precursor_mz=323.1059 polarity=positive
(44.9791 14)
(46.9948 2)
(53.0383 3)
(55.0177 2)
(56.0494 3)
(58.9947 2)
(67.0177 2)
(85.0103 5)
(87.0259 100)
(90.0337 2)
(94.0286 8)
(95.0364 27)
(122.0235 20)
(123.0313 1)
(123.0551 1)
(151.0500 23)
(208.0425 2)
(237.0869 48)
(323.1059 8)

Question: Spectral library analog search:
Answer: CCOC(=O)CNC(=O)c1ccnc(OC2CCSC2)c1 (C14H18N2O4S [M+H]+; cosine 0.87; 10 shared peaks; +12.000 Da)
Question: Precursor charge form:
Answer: [M+H]+
Question: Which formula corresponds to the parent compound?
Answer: C15H18N2O4S
Question: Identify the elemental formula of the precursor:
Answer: C15H19N2O4S+
Question: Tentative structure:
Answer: COC(=O)C1CN(C(=O)c2ccnc(OC3CCSC3)c2)C1
Question: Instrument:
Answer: Orbitrap ID-X, MSn scans merged into one pseudo-MS2
Question: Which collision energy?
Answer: stepped or merged NCE 15/20/40/60
